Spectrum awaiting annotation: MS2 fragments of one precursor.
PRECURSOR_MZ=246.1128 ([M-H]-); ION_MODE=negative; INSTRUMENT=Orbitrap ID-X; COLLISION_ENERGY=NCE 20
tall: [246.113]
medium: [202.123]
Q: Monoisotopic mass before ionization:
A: 247.1208
Q: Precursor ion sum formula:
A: C14H16NO3-
Q: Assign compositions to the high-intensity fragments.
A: 202.123 C13H16NO-
Q: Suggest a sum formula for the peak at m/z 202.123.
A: C13H16NO-
Q: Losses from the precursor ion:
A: CO2 (carbon dioxide) to 202.123
Q: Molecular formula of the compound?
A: C14H17NO3
Q: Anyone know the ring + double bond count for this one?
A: 7
Q: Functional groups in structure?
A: carboxylic acid, amide, benzene ring, piperidine
Q: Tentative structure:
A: CC1(C(=O)O)CCN(C(=O)c2ccccc2)CC1
